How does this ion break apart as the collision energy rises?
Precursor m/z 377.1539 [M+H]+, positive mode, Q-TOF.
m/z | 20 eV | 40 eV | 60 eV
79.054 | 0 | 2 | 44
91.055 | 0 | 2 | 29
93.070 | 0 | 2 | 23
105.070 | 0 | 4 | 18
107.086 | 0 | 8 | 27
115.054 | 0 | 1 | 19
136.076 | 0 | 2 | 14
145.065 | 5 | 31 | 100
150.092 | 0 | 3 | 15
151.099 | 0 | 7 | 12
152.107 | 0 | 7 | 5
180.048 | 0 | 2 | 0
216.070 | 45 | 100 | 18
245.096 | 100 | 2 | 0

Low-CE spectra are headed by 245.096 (C10H17N2O3S+); high-CE spectra are headed by 145.065 (C10H9O+).
Can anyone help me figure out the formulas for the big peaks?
245.096 C10H17N2O3S+; 216.070 C9H14NO3S+; 151.099 C9H13NO+; 150.092 C9H12NO+; 145.065 C10H9O+; 136.076 C8H10NO+; 115.054 C9H7+; 107.086 C8H11+
Provide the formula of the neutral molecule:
C19H24N2O4S
Putative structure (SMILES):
Cc1c(CNC(=O)N2CCCC3(CCS(=O)(=O)C3)C2)oc2ccccc12
What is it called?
N-[(3-methyl-1-benzofuran-2-yl)methyl]-2,2-dioxo-2lambda6-thia-7-azaspiro[4.5]decane-7-carboxamide
